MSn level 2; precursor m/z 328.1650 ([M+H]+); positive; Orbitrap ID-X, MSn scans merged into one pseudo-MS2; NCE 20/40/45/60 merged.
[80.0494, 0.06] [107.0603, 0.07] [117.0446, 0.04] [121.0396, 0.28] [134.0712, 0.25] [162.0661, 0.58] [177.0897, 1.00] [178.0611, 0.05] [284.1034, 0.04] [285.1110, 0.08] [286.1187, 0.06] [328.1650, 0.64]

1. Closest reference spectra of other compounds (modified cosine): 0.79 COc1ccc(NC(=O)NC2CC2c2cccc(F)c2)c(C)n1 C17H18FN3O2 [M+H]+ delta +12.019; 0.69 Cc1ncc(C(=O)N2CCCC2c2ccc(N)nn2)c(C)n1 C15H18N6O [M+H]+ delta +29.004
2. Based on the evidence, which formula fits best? C18H21N3O3
3. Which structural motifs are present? aniline nitrogen, benzene ring, imidazole
4. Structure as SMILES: CCCOc1cccc(Oc2cc3c(cc2N)n(C)c(=O)n3C)c1
